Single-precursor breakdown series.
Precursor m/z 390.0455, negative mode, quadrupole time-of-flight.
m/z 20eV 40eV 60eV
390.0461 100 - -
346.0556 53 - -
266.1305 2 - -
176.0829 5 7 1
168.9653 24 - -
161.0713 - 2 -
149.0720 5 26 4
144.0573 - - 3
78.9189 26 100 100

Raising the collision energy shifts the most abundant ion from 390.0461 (C17H17BrN3O3-) to 78.9189 (Br-).
1. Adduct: [M-H]-
2. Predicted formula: C17H18BrN3O3
3. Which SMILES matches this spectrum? C(=O)(O)c1ccc(CN2CCc3nc(COC)ncc3C2)c(Br)c1
